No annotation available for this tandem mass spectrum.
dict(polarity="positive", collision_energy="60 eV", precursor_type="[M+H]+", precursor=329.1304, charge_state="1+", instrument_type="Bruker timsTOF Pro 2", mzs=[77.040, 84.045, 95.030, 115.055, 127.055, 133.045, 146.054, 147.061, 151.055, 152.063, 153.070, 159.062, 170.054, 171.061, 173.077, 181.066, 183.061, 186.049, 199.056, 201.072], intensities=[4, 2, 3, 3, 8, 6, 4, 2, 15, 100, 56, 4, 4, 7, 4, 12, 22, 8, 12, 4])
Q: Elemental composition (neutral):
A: C18H17FN2O3
Q: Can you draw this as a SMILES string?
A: O=C1CCC(C(=O)NCc2ccccc2Oc2ccccc2F)N1
